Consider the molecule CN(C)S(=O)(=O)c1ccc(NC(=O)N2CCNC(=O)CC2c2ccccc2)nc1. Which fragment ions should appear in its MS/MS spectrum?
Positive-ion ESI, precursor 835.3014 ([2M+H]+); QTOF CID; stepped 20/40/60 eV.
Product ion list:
418.154 [1.000](C19H24N5O4S+) 191.119 [0.379](C11H15N2O+) 174.092 [0.186](C11H12NO+) 314.091 [0.100](C11H16N5O4S+)
Ion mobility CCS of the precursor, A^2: 276.9
